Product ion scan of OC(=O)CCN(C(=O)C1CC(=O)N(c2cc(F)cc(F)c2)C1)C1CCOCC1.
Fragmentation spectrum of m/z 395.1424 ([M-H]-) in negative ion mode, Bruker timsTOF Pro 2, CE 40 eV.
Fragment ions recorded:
# big peaks (30-100%)
182.0814
# mid-size peaks (5-30%)
154.0868 / 172.0988
# small peaks (0-5%)
124.0774 / 128.0315
CCS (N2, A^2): 203.3
